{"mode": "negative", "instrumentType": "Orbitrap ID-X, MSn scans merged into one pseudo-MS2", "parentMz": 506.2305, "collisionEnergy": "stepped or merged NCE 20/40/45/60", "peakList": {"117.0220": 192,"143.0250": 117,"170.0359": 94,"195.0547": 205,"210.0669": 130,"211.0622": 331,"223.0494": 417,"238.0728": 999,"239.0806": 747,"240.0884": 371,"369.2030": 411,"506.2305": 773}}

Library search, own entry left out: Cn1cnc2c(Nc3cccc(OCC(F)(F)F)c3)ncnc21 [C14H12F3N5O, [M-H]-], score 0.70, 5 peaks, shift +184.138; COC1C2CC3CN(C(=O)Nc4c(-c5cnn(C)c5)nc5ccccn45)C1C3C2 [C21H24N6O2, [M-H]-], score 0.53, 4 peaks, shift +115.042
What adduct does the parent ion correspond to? [M-H]-
Give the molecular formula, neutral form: C26H30FN7O3
Best-matching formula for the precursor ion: C26H29FN7O3-
Exercise: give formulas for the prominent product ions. 369.2030 C19H25N6O2-; 240.0884 C12H10N5O-; 238.0728 C12H8N5O-; 223.0494 C11H5N5O-; 211.0622 C11H7N4O-
What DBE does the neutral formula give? 15
Chemotaxonomic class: Benzodiazines
Which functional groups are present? amide; alcohol; tertiary amine; benzene ring; pyrazole; pyrimidine; aryl fluoride
Proposed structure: CCN(CCO)CCCOc1ccc2c(Nc3cc(CC(=O)Nc4cccc(F)c4)[nH]n3)ncnc2c1
Compound: barasertib-HQPA
